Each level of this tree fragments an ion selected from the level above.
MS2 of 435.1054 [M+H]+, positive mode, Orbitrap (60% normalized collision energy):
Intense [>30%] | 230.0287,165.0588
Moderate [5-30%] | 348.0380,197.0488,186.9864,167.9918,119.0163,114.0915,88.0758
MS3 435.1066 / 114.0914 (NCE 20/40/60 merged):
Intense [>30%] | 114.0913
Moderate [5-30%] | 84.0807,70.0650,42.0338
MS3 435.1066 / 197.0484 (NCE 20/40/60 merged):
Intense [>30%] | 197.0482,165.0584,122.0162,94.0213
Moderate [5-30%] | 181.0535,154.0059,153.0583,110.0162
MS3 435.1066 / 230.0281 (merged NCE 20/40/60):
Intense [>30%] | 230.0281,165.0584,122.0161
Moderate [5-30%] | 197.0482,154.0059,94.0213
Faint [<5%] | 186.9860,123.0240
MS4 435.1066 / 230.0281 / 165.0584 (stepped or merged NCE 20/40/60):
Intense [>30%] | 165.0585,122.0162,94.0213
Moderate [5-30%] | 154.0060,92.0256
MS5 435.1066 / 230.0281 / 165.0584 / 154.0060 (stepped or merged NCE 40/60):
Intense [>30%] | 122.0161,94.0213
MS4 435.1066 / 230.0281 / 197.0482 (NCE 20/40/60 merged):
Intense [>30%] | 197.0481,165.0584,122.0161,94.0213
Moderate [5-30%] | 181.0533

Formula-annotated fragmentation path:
C17H24FN2O6S2+, minus C11H12FNO5S2 gives C6H12NO+
C17H24FN2O6S2+, minus C8H15NO3S gives C9H9FNO3S+, minus HO2S gives C9H8FNO+
C17H24FN2O6S2+, minus C8H15NO3S gives C9H9FNO3S+, minus HS gives C9H8FNO3+
Question: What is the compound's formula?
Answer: C17H23FN2O6S2
Question: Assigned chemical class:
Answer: Benzene and substituted derivatives / Benzoic acids and derivatives
Question: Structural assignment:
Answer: O=C(NCCN1CCOCC1)c1cc(S(=O)(=O)C2CCS(=O)(=O)C2)ccc1F
